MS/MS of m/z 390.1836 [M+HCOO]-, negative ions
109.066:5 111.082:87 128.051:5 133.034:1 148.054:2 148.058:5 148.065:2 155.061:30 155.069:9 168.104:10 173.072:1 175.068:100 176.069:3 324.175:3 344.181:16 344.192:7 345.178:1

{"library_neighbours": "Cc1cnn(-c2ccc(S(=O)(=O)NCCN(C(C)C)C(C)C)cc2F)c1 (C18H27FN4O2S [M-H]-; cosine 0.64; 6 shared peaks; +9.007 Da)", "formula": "C19H24FN3O2", "precursor_ion": "C20H25FN3O4-", "fragments": "344.181 C19H23FN3O2-, 175.068 C10H8FN2-, 155.061 C10H7N2-, 148.058 C9H7FN-, 111.082 C7H11O-, 109.066 C7H9O-", "smiles": "c1c(-c2cnn(C)c2)ccc(F)c1C(=O)NCC1(C)CCCCC1O", "instrument": "Bruker timsTOF Pro 2", "collision_energy": "40 eV", "ccs": "194.1"}
